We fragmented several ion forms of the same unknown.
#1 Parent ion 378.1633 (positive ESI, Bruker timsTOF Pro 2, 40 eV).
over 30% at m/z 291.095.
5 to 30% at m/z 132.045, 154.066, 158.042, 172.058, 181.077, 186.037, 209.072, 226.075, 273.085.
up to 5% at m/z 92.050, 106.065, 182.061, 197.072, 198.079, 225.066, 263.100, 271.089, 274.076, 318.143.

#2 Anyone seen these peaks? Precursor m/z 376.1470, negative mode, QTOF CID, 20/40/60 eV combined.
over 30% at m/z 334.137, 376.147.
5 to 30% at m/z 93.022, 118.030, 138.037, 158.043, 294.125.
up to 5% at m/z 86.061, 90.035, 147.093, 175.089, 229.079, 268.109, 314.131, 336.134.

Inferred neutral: 377.1560 from 378.1633 as [M+H]+; 377.1543 from 376.1470 as [M-H]-
1. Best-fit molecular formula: C19H21F2N3O3
2. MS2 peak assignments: from the [M-H]- precursor, 334.137 C17H18F2N3O2-; 294.125 C17H16N3O2-; 158.043 C7H6F2NO-; 118.030 C7H4NO-; 93.022 C5H3NO-
3. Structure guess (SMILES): CCN(Cc1ccccc1NC(=O)c1ccnc(OCC(F)F)c1)C(C)=O
